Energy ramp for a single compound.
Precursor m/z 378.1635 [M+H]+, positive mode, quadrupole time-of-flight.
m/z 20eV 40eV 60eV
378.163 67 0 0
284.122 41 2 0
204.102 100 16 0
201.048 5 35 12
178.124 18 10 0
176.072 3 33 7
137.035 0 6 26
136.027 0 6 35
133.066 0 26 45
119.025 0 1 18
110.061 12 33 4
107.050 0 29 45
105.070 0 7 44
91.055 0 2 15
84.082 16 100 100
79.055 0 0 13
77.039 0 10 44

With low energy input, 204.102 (C12H14NO2+) is the prominent product ion; with high energy input, 84.082 (C5H10N+) is.
formula	C19H21F2N3O3
smiles	O=C(Nc1cccnc1OCC(F)F)N1CCC(Oc2ccccc2)CC1
